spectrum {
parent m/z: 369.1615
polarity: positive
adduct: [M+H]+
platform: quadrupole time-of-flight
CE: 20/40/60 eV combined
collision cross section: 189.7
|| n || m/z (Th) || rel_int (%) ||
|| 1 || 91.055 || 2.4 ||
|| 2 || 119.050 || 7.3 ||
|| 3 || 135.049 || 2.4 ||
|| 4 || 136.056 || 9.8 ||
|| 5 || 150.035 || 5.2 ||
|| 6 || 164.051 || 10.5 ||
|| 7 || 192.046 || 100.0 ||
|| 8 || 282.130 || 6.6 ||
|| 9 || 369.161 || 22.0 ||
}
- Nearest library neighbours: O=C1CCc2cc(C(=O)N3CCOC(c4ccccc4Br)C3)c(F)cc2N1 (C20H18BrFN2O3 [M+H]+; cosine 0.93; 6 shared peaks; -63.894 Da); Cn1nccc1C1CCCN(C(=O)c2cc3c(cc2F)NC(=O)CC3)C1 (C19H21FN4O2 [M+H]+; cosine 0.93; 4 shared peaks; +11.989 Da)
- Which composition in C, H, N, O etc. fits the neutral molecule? C21H21FN2O3
- Which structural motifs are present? amide, lactam, benzene ring, morpholine, aryl fluoride
- Assigned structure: Cc1ccccc1C1CN(C(=O)c2cc3c(cc2F)NC(=O)CC3)CCO1
